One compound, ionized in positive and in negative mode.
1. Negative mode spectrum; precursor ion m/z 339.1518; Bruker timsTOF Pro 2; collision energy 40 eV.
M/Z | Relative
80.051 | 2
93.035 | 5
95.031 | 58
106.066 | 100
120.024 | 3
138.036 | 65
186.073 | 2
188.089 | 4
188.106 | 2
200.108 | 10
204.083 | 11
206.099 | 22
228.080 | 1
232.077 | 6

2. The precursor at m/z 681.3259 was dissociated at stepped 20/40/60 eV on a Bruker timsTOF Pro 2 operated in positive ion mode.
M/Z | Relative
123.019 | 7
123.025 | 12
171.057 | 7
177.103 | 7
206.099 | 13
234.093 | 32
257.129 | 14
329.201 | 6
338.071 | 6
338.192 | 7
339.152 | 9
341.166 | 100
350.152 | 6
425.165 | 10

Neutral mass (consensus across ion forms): 340.1591 from 339.1518 as [M-H]-, 340.1593 from 681.3259 as [2M+H]+
FORMULA	C20H21FN2O2
FRAGMENTS	from the [M-H]- precursor, 206.099 C12H13FNO-, 204.083 C12H11FNO-, 138.036 C7H5FNO-, 106.066 C7H8N-, 95.031 C6H4F-
SMILES	Cc1cccc(NC(=O)C2CCN(C(=O)c3ccc(F)cc3)CC2)c1
